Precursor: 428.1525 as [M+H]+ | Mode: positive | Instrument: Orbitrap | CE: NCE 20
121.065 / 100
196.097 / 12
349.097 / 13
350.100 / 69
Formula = C23H25NO5S
Precursor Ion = C23H26NO5S+
Fragments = 196.097 C10H14NO3+, 121.065 C8H9O+
Diagnostic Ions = 121.065 = methoxybenzyl
Groups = amide; methoxy; benzene ring; thiophene
Smiles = COc1ccc(CN(C(=O)Cc2cccs2)c2cc(OC)c(OC)c(OC)c2)cc1
Name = VII-31
